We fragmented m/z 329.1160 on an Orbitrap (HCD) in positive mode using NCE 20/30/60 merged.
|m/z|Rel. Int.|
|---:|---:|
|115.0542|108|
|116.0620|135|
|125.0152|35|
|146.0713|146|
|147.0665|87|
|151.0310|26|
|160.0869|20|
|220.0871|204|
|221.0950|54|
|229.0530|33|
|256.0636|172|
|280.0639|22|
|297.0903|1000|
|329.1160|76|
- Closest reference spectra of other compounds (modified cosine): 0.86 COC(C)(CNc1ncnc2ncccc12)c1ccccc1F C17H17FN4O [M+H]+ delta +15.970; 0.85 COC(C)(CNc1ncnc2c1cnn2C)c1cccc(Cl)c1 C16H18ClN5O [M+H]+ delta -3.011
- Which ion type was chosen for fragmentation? [M+H]+
- Predicted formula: C17H17ClN4O
- What's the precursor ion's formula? C17H18ClN4O+
- What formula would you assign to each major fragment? 297.0903 C16H14ClN4+; 147.0665 C7H7N4+; 125.0152 C7H6Cl+; 116.0620 C9H8+; 115.0542 C9H7+
- Neutral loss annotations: CH4O (methanol) to 297.0903
- Can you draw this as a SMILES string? c1cc(Cl)cc(C(C)(CNc2ncnc3cnccc23)OC)c1
- What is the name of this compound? N-[2-(3-Chlorophenyl)-2-methoxypropyl]pyrido[3,4-d]pyrimidin-4-amine
